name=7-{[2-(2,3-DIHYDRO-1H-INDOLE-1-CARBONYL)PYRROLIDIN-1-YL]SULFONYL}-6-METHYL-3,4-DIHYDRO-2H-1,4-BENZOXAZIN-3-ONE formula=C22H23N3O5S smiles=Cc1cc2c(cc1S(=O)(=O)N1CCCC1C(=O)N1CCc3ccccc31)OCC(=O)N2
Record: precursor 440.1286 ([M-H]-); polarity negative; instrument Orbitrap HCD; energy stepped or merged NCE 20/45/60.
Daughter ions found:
[82.0292,7] [C4H4NO-];[95.0370,7] [C5H5NO-];[161.0473,100] [C9H7NO2-];[162.0551,4] [C9H8NO2-];[177.0422,57]
[225.0092,10] [C9H7NO4S-];[226.0170,5] [C9H8NO4S-];[440.1284,56] [C22H22N3O5S-]
